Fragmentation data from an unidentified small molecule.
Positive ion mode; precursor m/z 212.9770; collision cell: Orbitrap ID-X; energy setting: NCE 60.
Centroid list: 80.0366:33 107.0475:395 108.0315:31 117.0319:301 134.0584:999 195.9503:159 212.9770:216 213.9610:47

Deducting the [M+H]+ adduct from the precursor gives 212.9770 - 1.0073 = 211.9697 Da.
Allowing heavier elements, C6H5BrN4 fits at -0.2 ppm (RDBE 6).
Top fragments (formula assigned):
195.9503 C6H3BrN3+, loss of ammonia (H3N)
134.0584 C6H6N4+, loss of a bromine radical (Br)
117.0319 C6H3N3+, loss of BrH3N
Possible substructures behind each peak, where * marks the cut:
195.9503 *c1[nH]cnc2ncc(Br)c1-2
134.0584 *c1cnc2nc[nH]c(N)c1-2
117.0319 *c1cnc2nc[nH]c(*)c1-2
Compound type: Organoheterocyclic compounds > Pyrrolopyrimidines
Conclusion: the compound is Nc1[nH]cnc2ncc(Br)c1-2, formula C6H5BrN4.
